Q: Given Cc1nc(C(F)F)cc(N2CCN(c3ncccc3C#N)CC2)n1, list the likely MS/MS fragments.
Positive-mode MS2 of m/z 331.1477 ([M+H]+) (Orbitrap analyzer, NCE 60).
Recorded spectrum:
strong (>30%): 172.0868 [C10H10N3+] 186.0836 [C8H10F2N3+] 146.0711 [C8H8N3+] 125.0508 [C6H6FN2+]
medium (5-30%): 145.0570 [C6H7F2N2+] 184.0881 159.0728 139.0665 105.0446 [C6H5N2+] 119.0414 143.0414 [C6H5F2N2+] 121.0395 98.0399 165.0696 130.0398 [C7H4N3+] 157.0633
